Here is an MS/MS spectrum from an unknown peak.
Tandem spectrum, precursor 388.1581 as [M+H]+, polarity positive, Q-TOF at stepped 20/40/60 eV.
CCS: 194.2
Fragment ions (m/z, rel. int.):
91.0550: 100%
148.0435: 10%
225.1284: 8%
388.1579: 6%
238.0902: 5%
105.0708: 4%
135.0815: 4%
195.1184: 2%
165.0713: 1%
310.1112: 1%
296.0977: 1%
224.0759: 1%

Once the [M+H]+ adduct is accounted for, M = 388.1581 - 1.0073 = 387.1508 Da.
Accurate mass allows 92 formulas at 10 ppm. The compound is C21H25NO4S (+1.0 ppm, 10 rings plus double bonds).
Fragment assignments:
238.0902 C12H16NO2S+, loss of C9H10O2
148.0435 C5H10NO2S+, loss of C16H16O2
135.0815 C9H11O+, loss of C12H15NO3S
105.0708 C8H9+, loss of C13H17NO4S
91.0550 C7H7+, loss of C14H19NO4S; benzyl/tropylium
Possible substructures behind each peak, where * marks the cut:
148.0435 *CN(*)C1CCS(=O)(=O)C1
135.0815 *COc1c(C)cccc1C
105.0708 *c1c(C)cccc1C
91.0550 *Cc1ccccc1
Formula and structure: C21H25NO4S; Cc1cccc(C)c1OCC(=O)N(Cc1ccccc1)C1CCS(=O)(=O)C1
